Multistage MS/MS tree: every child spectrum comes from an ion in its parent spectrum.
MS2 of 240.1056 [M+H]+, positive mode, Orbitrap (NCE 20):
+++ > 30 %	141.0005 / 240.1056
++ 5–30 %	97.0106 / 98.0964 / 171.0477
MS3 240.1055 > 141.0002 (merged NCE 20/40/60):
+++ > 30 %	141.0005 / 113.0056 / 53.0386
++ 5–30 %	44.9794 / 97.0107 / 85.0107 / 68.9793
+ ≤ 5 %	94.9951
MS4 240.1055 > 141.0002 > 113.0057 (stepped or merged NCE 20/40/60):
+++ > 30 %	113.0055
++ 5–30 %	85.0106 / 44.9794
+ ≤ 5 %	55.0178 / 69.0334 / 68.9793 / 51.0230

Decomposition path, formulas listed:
C12H18NO2S+ -(C6H13N)-> C6H5O2S+ -(CO)-> C5H5OS+
Formula: C12H17NO2S
Smiles: CC1CCCN(Cc2ccc(C(=O)O)s2)C1
